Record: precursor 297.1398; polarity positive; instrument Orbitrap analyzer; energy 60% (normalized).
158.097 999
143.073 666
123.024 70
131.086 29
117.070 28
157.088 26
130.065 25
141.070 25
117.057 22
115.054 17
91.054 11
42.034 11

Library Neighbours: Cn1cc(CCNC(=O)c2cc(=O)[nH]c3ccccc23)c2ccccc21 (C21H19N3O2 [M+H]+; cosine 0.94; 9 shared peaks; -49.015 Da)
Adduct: [M+H]+
Formula: C18H17FN2O
Fragments: 158.097 C11H12N+, 143.073 C10H9N+, 123.024 C7H4FO+
Rdbe: 11
Class: Indoles
Smiles: Cc1[nH]c2ccccc2c1CCNC(=O)c1ccccc1F
